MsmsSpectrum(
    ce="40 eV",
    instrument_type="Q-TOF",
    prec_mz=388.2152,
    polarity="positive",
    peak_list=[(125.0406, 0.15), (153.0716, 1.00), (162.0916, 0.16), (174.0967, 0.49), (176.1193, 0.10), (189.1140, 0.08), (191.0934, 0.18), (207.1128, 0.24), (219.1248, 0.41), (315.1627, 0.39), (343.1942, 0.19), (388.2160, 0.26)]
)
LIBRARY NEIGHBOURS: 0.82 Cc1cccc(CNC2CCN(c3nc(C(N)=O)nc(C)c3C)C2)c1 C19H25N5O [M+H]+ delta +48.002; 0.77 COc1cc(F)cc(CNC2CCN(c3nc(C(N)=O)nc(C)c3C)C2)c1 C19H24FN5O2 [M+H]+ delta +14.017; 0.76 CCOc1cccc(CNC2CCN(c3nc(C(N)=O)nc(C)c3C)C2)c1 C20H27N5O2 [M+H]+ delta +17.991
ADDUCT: [M+H]+
CANDIDATE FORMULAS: C12H33N7O3S2 (-1.8 ppm), C20H26FN5O2 (+2.2 ppm), C13H31FN5O5P (+8.4 ppm); 56 CHNOPSFCl formulas within 10 ppm
FORMULA: C20H26FN5O2
PRECURSOR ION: C20H27FN5O2+
SMILES: CCOc1cc(F)cc(CNC2CCN(c3nc(C(N)=O)nc(C)c3C)C2)c1
